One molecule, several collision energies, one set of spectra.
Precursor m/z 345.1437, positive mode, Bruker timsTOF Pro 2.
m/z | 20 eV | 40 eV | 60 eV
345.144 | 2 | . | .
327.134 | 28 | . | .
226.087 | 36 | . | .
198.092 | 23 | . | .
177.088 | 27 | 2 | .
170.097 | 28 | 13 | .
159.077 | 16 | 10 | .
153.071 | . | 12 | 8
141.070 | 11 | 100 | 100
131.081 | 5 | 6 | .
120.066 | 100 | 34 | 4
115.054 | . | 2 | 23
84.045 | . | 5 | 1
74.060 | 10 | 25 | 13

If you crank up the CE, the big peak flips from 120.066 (C4H10NO3+) to 141.070 (C11H9+).
Q: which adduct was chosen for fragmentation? [M+H]+
For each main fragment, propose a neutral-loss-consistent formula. 327.134 C18H19N2O4+; 226.087 C14H12NO2+; 198.092 C13H12NO+; 177.088 C6H13N2O4+; 170.097 C12H12N+; 159.077 C6H11N2O3+; 153.071 C12H9+; 141.070 C11H9+
Molecular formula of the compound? C18H20N2O5
Proposed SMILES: CC(O)(CNC(=O)CNC(=O)Cc1cccc2ccccc12)C(=O)O
